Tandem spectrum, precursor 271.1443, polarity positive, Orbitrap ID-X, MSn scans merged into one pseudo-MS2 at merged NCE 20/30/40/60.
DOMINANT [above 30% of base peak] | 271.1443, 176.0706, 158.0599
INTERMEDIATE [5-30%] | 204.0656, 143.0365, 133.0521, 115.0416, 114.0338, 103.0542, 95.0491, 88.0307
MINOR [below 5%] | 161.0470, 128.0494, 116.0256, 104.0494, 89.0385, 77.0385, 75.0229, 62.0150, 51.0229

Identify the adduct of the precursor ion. [M+H]+. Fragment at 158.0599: C10H8NO+. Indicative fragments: 77.0385 = phenyl. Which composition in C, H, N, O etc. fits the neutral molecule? C16H18N2O2. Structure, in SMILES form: COc1ccc2nc(C(=O)N3CCCCC3)ccc2c1.
